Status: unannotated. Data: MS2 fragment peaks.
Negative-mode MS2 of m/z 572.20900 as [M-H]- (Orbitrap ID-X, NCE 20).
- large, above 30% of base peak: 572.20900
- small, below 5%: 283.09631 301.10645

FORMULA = C33H35NO6S
SMILES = CC(C)c1ccccc1Cc1cc(C(=O)Nc2ccc(S(=O)(=O)c3ccccc3C(C)(C)C)cc2)c(O)c(O)c1O
NAME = TW-37
